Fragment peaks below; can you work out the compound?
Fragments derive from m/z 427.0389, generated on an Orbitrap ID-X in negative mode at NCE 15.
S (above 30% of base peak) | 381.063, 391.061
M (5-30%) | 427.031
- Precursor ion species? [M+Cl]-
- Neutral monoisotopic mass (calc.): 392.0694
- Precursor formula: C19H18Cl3N2O3-
- Which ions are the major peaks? 391.061 C19H17Cl2N2O3-
- Identify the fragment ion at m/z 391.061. C19H17Cl2N2O3-
- Which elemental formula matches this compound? C19H18Cl2N2O3
- Functional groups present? amide, lactam, benzene ring, aryl chloride
- Structure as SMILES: O=C(COc1ccc(Cl)cc1Cl)Nc1cccc(N2CCCCC2=O)c1
